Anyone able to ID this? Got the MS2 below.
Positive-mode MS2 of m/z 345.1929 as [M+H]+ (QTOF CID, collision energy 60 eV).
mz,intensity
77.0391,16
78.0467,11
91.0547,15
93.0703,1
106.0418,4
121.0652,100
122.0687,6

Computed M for [M+H]+: 345.1929 - 1.0073 = 344.1856
41 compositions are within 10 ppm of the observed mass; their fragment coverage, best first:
C15H25FN4O4 -1.0 ppm, 100%
C18H24N4O3 +2.3 ppm, 100%
C16H29N2O4P -2.5 ppm, 100%
C17H29ClN2O3 -3.0 ppm, 100%
C12H25N8O2P +5.3 ppm, 100%
Equal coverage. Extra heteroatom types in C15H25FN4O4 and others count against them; C18H24N4O3 stands (+2.3 ppm, RDBE 9).
Fragment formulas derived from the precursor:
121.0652 C8H9O+, loss of C10H16N4O2; methoxybenzyl
106.0418 C5H4N3+, loss of C13H21NO3
91.0547 C7H7+, loss of C11H18N4O3; benzyl/tropylium
78.0467 C6H6+, loss of C12H19N4O3
77.0391 C6H5+, loss of C12H20N4O3; phenyl
Pieces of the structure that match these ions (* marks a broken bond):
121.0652 *Cc1ccc(OC)cc1
91.0547 *Cc1ccc(*)cc1
78.0467 *c1ccc(*)cc1
77.0391 *c1ccc(*)cc1
What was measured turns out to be COc1ccc(Cn2ccc(NC(=O)N3CC(O)C(C)(C)C3)n2)cc1, i.e. C18H24N4O3.
